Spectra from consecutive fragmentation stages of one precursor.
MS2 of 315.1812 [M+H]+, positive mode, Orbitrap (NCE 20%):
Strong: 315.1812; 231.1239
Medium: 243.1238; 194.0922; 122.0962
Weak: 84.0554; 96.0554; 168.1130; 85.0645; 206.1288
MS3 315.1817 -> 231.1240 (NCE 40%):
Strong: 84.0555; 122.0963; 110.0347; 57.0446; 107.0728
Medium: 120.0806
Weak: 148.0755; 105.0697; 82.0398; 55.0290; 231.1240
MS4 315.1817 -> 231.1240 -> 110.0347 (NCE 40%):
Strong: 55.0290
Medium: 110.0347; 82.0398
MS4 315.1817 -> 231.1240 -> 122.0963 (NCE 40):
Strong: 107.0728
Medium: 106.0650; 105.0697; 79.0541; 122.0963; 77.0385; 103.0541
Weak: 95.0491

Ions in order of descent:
C17H23N4O2+ -(C5H8O)-> C12H15N4O+ -(C8H11N)-> C4H4N3O+
C17H23N4O2+ -(C5H8O)-> C12H15N4O+ -(C4H3N3O)-> C8H12N+
1. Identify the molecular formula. C17H22N4O2
2. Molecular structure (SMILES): Cc1ccc(NC(=O)Nc2cnn(C3CCOCC3)c2)cc1C
